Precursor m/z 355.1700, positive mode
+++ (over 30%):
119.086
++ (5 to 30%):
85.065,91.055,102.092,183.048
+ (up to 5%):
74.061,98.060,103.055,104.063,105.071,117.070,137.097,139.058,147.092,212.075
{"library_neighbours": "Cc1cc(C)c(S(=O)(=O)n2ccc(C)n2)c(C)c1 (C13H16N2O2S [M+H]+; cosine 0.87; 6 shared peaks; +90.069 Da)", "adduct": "[M+H]+", "neutral_mass": "354.1613", "candidate_formulas": "C10H23F5N6S (+0.6 ppm), C17H26N2O4S (+3.9 ppm), C14H30N2O4S2 (-5.6 ppm), C14H22N6O5 (-6.9 ppm); 58 CHNOPSFCl formulas within 10 ppm", "formula": "C17H26N2O4S", "smiles": "CCOC1CC1NC(=O)CCNS(=O)(=O)c1c(C)cc(C)cc1C", "instrument": "Bruker timsTOF Pro 2", "collision_energy": "40 eV"}
